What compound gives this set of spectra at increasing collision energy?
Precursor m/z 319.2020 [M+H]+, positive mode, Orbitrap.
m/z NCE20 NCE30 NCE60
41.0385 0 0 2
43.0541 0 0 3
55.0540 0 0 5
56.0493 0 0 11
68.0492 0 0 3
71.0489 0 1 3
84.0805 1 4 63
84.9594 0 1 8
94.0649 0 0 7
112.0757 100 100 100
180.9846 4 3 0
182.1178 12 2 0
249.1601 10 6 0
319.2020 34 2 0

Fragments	249.1601 C14H21N2O2+, 182.1178 C10H16NO2+, 112.0757 C6H10NO+, 84.0805 C5H10N+, 56.0493 C3H6N+
Formula	C18H26N2O3
Smiles	CCCC(=O)N1CCC(C(=O)Nc2ccc(OCC)cc2)CC1
Name	1-butanoyl-N-(4-ethoxyphenyl)piperidine-4-carboxamide
